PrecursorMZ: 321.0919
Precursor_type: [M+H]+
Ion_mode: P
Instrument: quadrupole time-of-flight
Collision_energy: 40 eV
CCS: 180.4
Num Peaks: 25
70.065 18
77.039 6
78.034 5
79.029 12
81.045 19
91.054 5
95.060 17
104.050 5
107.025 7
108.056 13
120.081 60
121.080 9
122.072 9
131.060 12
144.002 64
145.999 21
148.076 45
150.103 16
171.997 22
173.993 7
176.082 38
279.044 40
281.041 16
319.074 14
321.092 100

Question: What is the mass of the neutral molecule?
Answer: 320.0840
Question: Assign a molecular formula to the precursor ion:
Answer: C15H15ClFN4O+
Question: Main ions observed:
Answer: 279.044 C12H9ClFN4O+, 176.082 C9H10N3O+, 171.997 C7H4ClFNO+, 144.002 C6H4ClFN+, 81.045 C4H5N2+
Question: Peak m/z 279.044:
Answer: C12H9ClFN4O+
Question: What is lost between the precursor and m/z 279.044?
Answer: C3H6
Question: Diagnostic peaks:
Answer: 77.039 = phenyl; 70.065 = pyrrolinium (proline/pyrrolidine immonium)
Question: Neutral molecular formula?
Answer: C15H14ClFN4O
Question: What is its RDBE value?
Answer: 10
Question: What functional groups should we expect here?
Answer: amide, benzene ring, pyrrolidine, aryl fluoride, aryl chloride
Question: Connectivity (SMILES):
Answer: C(=O)(Nc1ccc(Cl)c(F)c1)c1ccc(N2CCCC2)nn1
